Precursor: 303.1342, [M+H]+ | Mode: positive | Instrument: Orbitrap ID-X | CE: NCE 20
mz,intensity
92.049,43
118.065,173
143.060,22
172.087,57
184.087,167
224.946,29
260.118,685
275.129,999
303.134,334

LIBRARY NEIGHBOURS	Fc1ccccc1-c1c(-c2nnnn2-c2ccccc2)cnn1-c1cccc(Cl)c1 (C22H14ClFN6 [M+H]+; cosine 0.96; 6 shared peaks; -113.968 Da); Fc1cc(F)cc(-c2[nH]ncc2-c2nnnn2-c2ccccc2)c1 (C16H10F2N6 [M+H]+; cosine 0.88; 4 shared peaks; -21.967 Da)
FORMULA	C17H14N6
PRECURSOR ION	C17H15N6+
SMILES	c1cccc(-n2ncc(-c3nnnn3-c3ccccc3)c2C)c1
